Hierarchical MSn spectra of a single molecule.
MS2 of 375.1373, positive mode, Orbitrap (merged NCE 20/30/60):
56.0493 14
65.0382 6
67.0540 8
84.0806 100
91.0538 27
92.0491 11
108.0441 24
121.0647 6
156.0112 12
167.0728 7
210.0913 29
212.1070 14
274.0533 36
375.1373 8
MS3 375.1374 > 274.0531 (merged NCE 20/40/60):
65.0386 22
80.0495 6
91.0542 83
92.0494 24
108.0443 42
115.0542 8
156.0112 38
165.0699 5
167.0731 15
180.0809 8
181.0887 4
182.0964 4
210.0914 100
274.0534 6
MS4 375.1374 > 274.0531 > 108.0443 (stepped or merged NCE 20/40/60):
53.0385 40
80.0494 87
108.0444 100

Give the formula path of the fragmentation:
C19H23N2O4S+ -(C5H11NO)-> C14H12NO3S+
What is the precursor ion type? [M+H]+
What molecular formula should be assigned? C19H22N2O4S
Report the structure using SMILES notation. O=C(Cc1ccccc1)Nc1ccc(S(=O)(=O)NCC2CCCO2)cc1
